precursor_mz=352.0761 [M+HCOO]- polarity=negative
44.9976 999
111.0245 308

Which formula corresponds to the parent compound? C16H15ClFNO2. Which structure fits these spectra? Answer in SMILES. O=C(Cc1ccc(Cl)cc1)NCCOc1ccc(F)cc1. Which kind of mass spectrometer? Orbitrap ID-X. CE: 20% (normalized).
